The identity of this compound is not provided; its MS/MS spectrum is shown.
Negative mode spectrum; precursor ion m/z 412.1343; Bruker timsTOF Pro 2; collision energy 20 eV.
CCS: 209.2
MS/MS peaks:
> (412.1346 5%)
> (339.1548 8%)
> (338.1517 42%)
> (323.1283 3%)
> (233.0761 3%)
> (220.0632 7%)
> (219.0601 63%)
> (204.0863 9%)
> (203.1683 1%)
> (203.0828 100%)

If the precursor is [M-H]-, then M = 412.1343 + 1.0073 = 413.1416 Da.
Entry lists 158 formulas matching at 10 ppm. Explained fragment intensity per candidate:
C16H26F2NO7P +0.2 ppm, 97%
C17H26ClF2NO6 -0.2 ppm, 97%
C18H24FN3O5S -1.2 ppm, 97%
C21H23N3O4S +1.6 ppm, 100%
C19H25F2N3OS2 +2.1 ppm, 100%
Tie-break: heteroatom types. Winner C21H23N3O4S (+1.6 ppm, RDBE 12); runner-up C19H25F2N3OS2 needs more element kinds.
Product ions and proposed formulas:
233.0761 C12H13N2OS-, loss of C9H9NO3
219.0601 C11H11N2OS-, loss of C10H11NO3
Substructures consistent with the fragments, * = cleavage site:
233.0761 *CSc1nc2ccccc2c(=O)n1CCC
219.0601 *Sc1nc2ccccc2c(=O)n1CCC
Our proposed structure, CCCn1c(SCC(=O)Nc2ccc(OC)c(OC)c2)nc2ccccc2c1=O, matches the formula C21H23N3O4S.
